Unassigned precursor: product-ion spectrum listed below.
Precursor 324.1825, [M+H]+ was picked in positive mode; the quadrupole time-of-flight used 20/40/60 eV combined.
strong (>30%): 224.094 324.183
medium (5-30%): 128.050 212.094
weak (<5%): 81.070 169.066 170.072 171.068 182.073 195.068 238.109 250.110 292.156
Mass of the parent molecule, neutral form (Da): 323.1746
Proposed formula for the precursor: C18H22N5O+
MS2 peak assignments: 224.094 C12H10N5+, 212.094 C11H10N5+, 171.068 C9H7N4+
Suggest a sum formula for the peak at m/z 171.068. C9H7N4+
Proposed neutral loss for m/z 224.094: C6H12O
Neutral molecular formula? C18H21N5O
IHD? 11
Which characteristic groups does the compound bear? methoxy, aniline nitrogen, benzene ring, piperidine, pyrimidine
Any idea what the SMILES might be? COC1CCN(c2cc(-c3ccccc3)nc3ncnn23)C(C)C1
